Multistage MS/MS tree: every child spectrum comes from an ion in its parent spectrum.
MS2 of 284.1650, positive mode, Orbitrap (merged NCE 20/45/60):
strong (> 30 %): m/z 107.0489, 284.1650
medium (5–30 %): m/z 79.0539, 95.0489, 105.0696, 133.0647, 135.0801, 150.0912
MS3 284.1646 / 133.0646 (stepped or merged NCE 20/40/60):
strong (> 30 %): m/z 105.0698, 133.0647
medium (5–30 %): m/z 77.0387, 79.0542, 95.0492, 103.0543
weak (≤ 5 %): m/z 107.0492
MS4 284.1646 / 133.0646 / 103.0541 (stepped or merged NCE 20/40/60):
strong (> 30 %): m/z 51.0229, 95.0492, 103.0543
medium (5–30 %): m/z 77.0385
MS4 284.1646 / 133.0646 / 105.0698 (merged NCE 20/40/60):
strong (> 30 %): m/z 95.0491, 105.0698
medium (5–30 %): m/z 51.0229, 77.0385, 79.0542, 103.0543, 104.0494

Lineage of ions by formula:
C18H22NO2+, minus C9H13NO gives C9H9O+, minus CH2O gives C8H7+
C18H22NO2+, minus C9H13NO gives C9H9O+, minus CO gives C8H9+
Question: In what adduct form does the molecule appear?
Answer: [M+H-H2O]+
Question: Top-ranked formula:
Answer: C18H23NO3
Question: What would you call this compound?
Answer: isoxsuprine
Question: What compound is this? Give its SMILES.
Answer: Oc1ccc(C(O)C(C)NC(C)COc2ccccc2)cc1
